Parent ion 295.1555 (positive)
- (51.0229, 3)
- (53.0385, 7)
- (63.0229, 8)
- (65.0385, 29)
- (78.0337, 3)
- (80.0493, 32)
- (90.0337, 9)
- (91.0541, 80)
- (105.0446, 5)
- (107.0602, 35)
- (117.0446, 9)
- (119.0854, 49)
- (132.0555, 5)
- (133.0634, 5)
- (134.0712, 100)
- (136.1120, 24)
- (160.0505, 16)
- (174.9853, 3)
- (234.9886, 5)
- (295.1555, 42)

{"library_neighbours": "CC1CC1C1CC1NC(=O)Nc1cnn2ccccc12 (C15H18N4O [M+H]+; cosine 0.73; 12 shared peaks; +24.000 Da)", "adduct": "[M+H]+", "neutral_mass": "294.1481", "candidate_formulas": "C17H18N4O (+0.6 ppm), C9H19F5N4O (+1.1 ppm), C17H26S2 (+2.1 ppm); 9 CHNOPSFCl formulas within 5 ppm", "formula": "C17H18N4O", "fragments": "134.0712 C7H8N3+; 119.0854 C9H11+; 91.0541 C7H7+", "diagnostic_ions": "91.0541 = benzyl/tropylium", "groups": "urea; benzene ring; pyrazole", "smiles": "CC(CNC(=O)Nc1ccc2[nH]ncc2c1)c1ccccc1", "instrument": "Orbitrap ID-X, MSn scans merged into one pseudo-MS2", "collision_energy": "NCE 20/30/40/60 merged"}
